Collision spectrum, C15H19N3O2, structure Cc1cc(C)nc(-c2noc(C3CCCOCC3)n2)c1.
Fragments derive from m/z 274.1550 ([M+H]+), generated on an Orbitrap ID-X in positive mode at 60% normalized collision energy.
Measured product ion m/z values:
41.038=191 43.018=142 43.054=59 45.033=39 53.038=90 55.054=294 57.033=155 69.070=182 79.054=625 81.070=1000 95.049=54 106.065=138 124.075=138 133.076=76 148.087=121 149.071=163
